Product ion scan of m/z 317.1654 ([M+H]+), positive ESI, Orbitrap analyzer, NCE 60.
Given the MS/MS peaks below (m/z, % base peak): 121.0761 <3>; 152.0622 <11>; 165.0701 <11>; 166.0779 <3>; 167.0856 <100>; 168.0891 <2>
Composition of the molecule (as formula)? C21H20N2O
What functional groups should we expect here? amide, aniline nitrogen, benzene ring
Predicted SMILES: CC(=O)Nc1ccc(NCc2ccc(-c3ccccc3)cc2)cc1
